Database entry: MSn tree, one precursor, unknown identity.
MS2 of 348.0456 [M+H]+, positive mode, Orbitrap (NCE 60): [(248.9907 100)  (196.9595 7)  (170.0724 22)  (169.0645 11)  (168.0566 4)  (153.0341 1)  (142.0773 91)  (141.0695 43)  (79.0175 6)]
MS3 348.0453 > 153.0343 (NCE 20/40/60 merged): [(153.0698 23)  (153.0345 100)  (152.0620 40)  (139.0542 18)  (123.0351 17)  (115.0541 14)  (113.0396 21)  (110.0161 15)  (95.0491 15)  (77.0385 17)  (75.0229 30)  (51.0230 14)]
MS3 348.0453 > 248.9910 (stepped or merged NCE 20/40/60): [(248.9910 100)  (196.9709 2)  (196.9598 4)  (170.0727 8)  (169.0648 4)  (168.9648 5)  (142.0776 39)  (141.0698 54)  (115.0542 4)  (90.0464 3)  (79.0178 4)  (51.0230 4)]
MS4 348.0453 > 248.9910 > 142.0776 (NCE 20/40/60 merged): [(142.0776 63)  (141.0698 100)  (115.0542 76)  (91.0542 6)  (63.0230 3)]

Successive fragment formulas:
C14H15BrN5O+ -(C3H10BrN5)-> C11H5O+
C14H15BrN5O+ -(C2H5N5)-> C12H10BrO+ -(CBrO)-> C11H10+
What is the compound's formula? C14H14BrN5O. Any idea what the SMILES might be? Brc1ccc(-c2ccc(CNc3nnnn3C)o2)cc1C.
